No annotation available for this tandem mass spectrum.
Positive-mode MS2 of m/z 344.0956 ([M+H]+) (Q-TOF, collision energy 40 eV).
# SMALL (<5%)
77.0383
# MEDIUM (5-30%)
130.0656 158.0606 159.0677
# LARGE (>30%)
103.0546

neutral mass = 343.0878
precursor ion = C18H18NO4S+
fragments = 159.0677 C10H9NO+; 158.0606 C10H8NO+; 130.0656 C9H8N+; 103.0546 C8H7+
diagnostic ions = 77.0383 = phenyl
formula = C18H17NO4S
rdbe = 11
groups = sulfone, benzene ring
smiles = O=S(=O)(CCOc1ccccc1)Cc1coc(-c2ccccc2)n1
